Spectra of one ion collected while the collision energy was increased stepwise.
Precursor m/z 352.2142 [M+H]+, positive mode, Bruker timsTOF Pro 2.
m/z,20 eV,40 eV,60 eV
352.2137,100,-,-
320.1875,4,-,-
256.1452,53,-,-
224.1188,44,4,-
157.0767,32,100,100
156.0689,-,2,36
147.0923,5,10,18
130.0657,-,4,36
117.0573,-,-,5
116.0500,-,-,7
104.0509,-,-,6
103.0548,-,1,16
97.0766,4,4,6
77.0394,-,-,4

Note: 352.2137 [C20H26N5O+] is the top peak at low CE, replaced by 157.0767 [C10H9N2+] once the energy is high.
- Which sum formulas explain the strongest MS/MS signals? 256.1452 C15H18N3O+; 224.1188 C14H14N3+; 157.0767 C10H9N2+; 156.0689 C10H8N2+; 147.0923 C9H11N2+; 130.0657 C9H8N+
- Anyone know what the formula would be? C20H25N5O
- Structural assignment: COC1CC(c2nc(C)c(C)[nH]2)N(Cc2nccn2-c2ccccc2)C1
